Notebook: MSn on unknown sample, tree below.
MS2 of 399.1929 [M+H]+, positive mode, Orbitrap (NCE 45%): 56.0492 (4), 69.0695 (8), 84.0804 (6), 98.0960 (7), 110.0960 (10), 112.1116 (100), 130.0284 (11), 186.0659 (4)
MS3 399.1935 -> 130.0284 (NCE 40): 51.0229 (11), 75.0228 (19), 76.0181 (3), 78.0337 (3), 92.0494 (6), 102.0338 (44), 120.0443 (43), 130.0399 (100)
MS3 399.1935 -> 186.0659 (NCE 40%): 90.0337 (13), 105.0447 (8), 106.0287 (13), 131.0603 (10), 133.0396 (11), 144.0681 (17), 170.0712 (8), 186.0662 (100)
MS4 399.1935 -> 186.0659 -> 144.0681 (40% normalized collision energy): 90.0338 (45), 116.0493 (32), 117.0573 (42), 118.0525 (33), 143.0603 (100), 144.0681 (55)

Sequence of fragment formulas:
C23H23N6O+ -(C15H19N5)-> C8H4NO+
Q: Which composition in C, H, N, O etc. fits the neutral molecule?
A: C23H22N6O
Q: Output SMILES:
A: N#Cc1ccc(-c2nc(-c3ccc4c(c3)ncn4CCN3CCCCC3)no2)cc1
Q: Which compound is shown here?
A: 4-(3-{1-[2-(PIPERIDIN-1-YL)ETHYL]-1H-1,3-BENZODIAZOL-5-YL}-1,2,4-OXADIAZOL-5-YL)BENZONITRILE
